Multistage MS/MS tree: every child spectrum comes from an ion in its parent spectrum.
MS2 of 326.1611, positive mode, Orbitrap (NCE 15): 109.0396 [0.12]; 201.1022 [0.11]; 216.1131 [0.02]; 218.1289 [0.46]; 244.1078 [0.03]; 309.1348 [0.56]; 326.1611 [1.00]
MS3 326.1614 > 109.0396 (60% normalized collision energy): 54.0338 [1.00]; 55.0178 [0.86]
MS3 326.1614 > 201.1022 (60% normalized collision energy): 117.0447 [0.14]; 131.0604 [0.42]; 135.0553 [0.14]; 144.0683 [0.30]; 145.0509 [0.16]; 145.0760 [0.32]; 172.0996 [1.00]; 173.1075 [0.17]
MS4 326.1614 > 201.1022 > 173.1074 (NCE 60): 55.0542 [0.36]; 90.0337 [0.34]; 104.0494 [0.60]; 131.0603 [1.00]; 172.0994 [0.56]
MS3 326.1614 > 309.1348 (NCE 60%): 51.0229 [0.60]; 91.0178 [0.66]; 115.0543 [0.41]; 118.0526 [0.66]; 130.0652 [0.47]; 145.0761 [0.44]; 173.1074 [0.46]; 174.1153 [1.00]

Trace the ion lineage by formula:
C17H20N5O2+ -(C12H15N3O)-> C5H5N2O+
C17H20N5O2+ -(C5H7N3O)-> C12H13N2O+ -(CO)-> C11H13N2+
C17H20N5O2+ -(H3N)-> C17H17N4O2+
In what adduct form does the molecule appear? [M+H]+. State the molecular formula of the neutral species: C17H19N5O2. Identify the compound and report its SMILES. C1CCCCN1c1ccc(C(N)=O)cc1NC(=O)c1ccnnc1.
